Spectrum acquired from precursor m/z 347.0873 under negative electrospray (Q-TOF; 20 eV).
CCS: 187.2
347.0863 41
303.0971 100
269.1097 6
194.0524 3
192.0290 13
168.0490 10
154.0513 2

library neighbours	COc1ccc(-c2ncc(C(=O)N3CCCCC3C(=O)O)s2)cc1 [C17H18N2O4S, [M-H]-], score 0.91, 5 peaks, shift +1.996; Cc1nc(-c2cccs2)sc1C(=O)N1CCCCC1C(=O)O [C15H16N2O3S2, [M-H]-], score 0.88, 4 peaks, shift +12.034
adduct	[M-H]-
candidate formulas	C17H17FN2O3S (+0.5 ppm), C13H19ClFN4O2P (+7.9 ppm), C22H17ClO2 (+8.2 ppm); 107 CHNOPSFCl formulas within 10 ppm
formula	C17H17FN2O3S
fragments	303.0971 C16H16FN2OS-; 192.0290 C10H7FNS-
smiles	O=C(O)C1CCCCN1C(=O)c1cnc(Cc2ccc(F)cc2)s1
